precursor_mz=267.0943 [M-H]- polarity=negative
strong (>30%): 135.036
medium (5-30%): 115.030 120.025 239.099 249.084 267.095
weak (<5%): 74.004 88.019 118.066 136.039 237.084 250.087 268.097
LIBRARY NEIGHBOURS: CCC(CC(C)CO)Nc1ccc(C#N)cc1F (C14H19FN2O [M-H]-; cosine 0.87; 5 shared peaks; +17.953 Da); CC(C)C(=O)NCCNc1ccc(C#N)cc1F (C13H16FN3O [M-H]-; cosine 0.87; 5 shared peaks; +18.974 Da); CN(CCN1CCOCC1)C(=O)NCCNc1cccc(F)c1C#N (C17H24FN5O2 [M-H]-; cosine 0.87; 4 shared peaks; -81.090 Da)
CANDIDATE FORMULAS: C10H21ClN2O2S (+1.3 ppm), C16H13FN2O (+1.4 ppm), C15H18ClFO (-5.4 ppm), C19H12N2 (+5.7 ppm), C12H19ClF2O2 (-9.7 ppm); 24 CHNOPSFCl formulas within 10 ppm
FORMULA: C16H13FN2O
FRAGMENTS: 249.084 C16H10FN2-; 135.036 C7H4FN2-; 115.030 C7H3N2-
NAME: 2-fluoro-6-{[(1R,2S)-2-hydroxy-2,3-dihydro-1H-inden-1-yl]amino}benzonitrile
SMILES: N#Cc1c(F)cccc1NC1c2ccccc2CC1O
INSTRUMENT: Bruker timsTOF Pro 2
COLLISION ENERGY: 20/40/60 eV combined
CCS: 160.7
